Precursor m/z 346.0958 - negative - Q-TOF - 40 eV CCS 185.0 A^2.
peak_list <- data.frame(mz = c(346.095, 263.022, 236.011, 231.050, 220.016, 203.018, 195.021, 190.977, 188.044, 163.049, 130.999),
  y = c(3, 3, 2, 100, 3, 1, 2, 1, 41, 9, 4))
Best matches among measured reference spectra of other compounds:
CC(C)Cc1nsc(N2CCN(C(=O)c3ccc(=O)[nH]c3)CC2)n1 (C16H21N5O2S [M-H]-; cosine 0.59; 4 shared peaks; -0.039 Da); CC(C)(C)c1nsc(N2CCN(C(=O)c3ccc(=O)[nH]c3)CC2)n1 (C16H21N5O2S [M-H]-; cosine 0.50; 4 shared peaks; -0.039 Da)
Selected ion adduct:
[M-H]-
Determine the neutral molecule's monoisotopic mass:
347.1028
Candidate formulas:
C13H16F3N5OS (+0.9 ppm), C10H24Cl2N5O2P (-4.0 ppm), C23H13N3O (-8.0 ppm); 79 CHNOPSFCl formulas within 10 ppm
Top-ranked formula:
C13H16F3N5OS
Assign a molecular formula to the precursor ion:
C13H15F3N5OS-
Deduced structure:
CCn1cc(C(=O)Nc2nc(C(C)(C)C)ns2)c(C(F)(F)F)n1
Which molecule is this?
N-(3-tert-butyl-1,2,4-thiadiazol-5-yl)-1-ethyl-3-(trifluoromethyl)-1H-pyrazole-4-carboxamide
